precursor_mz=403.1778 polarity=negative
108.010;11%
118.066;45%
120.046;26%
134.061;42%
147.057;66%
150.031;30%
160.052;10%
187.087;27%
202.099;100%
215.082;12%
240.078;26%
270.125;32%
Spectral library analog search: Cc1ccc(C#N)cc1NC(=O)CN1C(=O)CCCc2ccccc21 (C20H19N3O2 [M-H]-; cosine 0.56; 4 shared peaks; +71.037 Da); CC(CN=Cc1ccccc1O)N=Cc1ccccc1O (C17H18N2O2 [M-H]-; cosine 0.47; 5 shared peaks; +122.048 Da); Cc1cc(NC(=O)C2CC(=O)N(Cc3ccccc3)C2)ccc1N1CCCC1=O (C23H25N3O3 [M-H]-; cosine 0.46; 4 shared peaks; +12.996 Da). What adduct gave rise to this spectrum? [M-H]-. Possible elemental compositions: C23H24N4O3 (+0.6 ppm), C17H30Cl2N6O (-1.8 ppm), C23H24F4N2 (-6.1 ppm), C18H30ClFN4OS (+9.4 ppm); 118 CHNOPSFCl formulas within 10 ppm. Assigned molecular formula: C23H24N4O3. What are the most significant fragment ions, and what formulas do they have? 270.125 C15H16N3O2-, 202.099 C11H12N3O-, 147.057 C8H7N2O-, 134.061 C8H8NO-, 118.066 C8H8N-. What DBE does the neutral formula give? 14. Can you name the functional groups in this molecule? amide; lactam; benzene ring. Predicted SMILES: CC(CNC(=O)c1ccccc1)c1noc(C2CCN(Cc3ccccc3)C2=O)n1. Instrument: Bruker timsTOF Pro 2. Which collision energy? 40 eV. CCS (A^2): 203.7.
